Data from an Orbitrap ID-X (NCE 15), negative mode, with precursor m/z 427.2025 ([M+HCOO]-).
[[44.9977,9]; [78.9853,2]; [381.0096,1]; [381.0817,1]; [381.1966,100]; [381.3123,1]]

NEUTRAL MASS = 382.2039
FORMULA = C18H30N4O3S
NEUTRAL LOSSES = CH2O2 (formic acid from the adduct) to 381.1966
SMILES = Cn1cc(NC(=O)N2CCCC(CS(C)(=O)=O)C2)c(C2CCCCC2)n1
